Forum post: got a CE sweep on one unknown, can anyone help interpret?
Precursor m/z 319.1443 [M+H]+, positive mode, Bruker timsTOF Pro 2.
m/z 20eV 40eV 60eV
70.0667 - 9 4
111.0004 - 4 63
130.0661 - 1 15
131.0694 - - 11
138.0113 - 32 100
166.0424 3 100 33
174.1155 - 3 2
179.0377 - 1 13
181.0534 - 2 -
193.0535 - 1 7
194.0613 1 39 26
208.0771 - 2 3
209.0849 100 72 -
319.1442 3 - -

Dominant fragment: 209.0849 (C11H14ClN2+) at low energy, 138.0113 (C7H5ClN+) at high energy.
{"formula": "C15H19ClN6", "smiles": "Clc1cccc(N2CCN(Cc3nnnn3C3CC3)CC2)c1", "name": "1-(3-chlorophenyl)-4-[(1-cyclopropyl-1H-1,2,3,4-tetrazol-5-yl)methyl]piperazine"}
